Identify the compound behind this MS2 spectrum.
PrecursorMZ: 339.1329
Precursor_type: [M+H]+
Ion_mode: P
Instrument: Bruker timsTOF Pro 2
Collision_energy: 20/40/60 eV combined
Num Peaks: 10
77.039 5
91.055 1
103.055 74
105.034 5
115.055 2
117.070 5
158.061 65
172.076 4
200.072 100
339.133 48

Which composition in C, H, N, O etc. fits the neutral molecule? C17H17F3N2O2
Deduced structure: C=CCN(CC(F)(F)F)C(=O)CCc1ncc(-c2ccccc2)o1
Annotated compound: 3-(5-phenyl-1,3-oxazol-2-yl)-N-(prop-2-en-1-yl)-N-(2,2,2-trifluoroethyl)propanamide
